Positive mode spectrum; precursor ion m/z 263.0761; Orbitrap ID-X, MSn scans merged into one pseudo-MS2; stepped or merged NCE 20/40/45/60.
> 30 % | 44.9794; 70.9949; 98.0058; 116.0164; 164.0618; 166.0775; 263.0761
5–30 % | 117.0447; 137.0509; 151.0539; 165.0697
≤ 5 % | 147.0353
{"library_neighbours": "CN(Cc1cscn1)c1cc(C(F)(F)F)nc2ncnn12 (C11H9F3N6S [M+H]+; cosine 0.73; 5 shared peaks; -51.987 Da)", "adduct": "[M+H]+", "candidate_formulas": "C12H11FN4S (-0.1 ppm), C10H14O8 (-0.2 ppm), C11H13ClF2N2O (+1.4 ppm), C9H18ClF2O2P (-4.9 ppm); 14 CHNOPSFCl formulas within 5 ppm", "formula": "C12H11FN4S", "fragments": "166.0775 C8H9FN3+, 165.0697 C8H8FN3+, 164.0618 C8H7FN3+, 117.0447 C7H5N2+, 98.0058 C4H4NS+", "smiles": "Cn1c(NCc2cscn2)nc2c(F)cccc21"}
